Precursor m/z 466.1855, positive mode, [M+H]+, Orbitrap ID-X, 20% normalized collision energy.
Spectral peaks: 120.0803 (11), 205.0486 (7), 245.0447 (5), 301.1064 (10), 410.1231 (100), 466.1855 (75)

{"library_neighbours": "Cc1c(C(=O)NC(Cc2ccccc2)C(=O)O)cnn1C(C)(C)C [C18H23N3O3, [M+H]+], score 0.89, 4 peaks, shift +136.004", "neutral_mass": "465.1788", "formula": "C26H27NO7", "class": "Carboxylic acids and derivatives", "groups": "carboxylic acid, amide, benzene ring", "smiles": "C1(C)(C)CCc2c(cc(OCC(=O)NC(Cc3ccccc3)C(=O)O)c3c(C)cc(=O)oc23)O1"}
